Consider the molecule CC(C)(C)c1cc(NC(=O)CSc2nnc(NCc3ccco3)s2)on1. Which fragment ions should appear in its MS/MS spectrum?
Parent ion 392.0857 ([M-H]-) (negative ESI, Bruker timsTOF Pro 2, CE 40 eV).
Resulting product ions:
210.987[100.0], 139.088[30.0] C7H11N2O-, 121.041[11.8] C6H5N2O-, 124.077[11.4] C7H10NO-, 213.069[8.2] C9H13N2O2S-, 82.017[5.9], 97.982[4.5] C2N3S-, 211.055[3.4] C9H11N2O2S-, 89.947[3.2], 212.062[2.4], 156.049[2.3], 164.083[2.2]
